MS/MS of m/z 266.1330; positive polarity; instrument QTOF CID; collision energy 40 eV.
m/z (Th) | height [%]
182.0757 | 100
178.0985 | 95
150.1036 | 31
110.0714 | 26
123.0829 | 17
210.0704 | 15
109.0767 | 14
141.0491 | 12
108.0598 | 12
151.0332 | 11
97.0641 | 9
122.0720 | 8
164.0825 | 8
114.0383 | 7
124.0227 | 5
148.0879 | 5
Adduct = [M+H]+
Neutral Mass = 265.1249
Candidate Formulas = C13H19N3OS (+3.2 ppm), C18H16FN (-3.6 ppm), C15H20ClNO (+9.0 ppm); 16 CHNOPSFCl formulas within 10 ppm
Formula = C13H19N3OS
Precursor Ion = C13H20N3OS+
Name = 1-(1-methyl-1H-pyrazol-4-yl)-3-[(2-methylprop-2-en-1-yl)sulfanyl]piperidin-2-one
Smiles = n1cc(N2CCCC(SCC(=C)C)C2=O)cn1C
